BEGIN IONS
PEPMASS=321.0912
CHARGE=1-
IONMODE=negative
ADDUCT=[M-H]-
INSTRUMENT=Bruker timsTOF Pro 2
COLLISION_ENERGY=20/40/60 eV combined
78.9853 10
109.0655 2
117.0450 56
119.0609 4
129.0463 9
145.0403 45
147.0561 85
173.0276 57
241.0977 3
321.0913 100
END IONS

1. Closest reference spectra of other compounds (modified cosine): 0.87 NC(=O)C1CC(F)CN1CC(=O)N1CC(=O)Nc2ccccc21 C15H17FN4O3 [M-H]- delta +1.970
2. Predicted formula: C15H18N2O4S
3. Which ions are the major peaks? 173.0276 C7H9O3S-, 147.0561 C8H7N2O-, 117.0450 C7H5N2-
4. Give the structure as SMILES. CS(=O)(=O)CC1(CC(=O)N2CC(=O)Nc3ccccc32)CC1
